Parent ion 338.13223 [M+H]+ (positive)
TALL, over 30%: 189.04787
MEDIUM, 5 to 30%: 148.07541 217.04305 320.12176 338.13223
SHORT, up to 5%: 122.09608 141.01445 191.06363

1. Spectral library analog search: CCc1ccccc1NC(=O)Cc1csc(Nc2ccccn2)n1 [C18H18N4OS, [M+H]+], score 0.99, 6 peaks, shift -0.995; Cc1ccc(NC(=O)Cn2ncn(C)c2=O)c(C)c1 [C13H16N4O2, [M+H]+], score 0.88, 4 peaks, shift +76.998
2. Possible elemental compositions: C19H19N3OS (+0.2 ppm), C10H23Cl2F2N5O (+0.5 ppm), C16H17F2N3O3 (+3.4 ppm), C8H22ClF2N7OS (-4.0 ppm), C10H20ClN7O4 (-4.7 ppm); 29 CHNOPSFCl formulas within 5 ppm
3. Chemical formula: C19H19N3OS
4. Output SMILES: C(C(=O)Nc1cccc(C)c1C)c1csc(Nc2ccccc2)n1
5. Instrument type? Orbitrap ID-X
6. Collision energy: NCE 30%
